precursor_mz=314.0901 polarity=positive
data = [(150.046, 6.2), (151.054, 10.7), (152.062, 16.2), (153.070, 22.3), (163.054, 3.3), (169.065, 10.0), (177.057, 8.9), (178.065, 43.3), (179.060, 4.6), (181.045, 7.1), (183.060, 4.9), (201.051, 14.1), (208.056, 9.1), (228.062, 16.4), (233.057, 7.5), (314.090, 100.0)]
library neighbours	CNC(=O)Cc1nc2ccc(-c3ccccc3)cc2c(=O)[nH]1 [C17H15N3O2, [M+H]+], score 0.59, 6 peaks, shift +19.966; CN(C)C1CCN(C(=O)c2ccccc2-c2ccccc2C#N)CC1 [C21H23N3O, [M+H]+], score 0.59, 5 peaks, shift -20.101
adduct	[M+H]+
formula	C17H10F3N3
precursor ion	C17H11F3N3+
fragments	150.046 C7H5FN3+
smiles	FC(F)(F)c1cc(-c2ccc3ccccc3c2)nc2ccnn12
instrument	Orbitrap ID-X, MSn scans merged into one pseudo-MS2
collision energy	merged NCE 20/40/60
